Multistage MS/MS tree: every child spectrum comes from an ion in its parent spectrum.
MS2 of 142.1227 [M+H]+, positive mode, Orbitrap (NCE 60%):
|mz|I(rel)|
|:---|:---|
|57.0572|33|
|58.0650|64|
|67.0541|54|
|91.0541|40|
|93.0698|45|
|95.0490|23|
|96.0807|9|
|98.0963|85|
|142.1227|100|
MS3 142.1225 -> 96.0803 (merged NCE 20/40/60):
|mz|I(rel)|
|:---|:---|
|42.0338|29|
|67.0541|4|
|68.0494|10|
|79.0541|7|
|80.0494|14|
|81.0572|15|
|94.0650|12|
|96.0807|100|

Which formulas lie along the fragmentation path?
C8H16NO+ -(C2H6O)-> C6H10N+
Formula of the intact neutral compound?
C8H15NO
Identify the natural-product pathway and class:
Alkaloids / Ornithine alkaloids / Tropane alkaloids
Translate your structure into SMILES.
CN1C2CCC1CC(O)C2
Exam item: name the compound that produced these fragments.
Tropine
